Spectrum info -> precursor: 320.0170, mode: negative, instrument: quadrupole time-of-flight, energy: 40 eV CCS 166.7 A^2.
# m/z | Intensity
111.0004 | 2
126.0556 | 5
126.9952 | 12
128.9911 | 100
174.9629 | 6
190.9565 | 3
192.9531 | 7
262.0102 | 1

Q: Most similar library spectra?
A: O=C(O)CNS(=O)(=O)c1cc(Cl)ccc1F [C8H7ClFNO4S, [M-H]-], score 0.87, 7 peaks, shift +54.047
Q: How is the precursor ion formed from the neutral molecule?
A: [M-H]-
Q: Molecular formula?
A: C12H13ClFNO4S
Q: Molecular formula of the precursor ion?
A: C12H12ClFNO4S-
Q: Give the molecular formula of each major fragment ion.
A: 192.9531 C6H3ClFO2S-; 174.9629 C6H4ClO2S-; 128.9911 C6H3ClF-; 126.0556 C6H8NO2-
Q: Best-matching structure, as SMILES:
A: O=C(O)CN(CC1CC1)S(=O)(=O)c1cccc(Cl)c1F
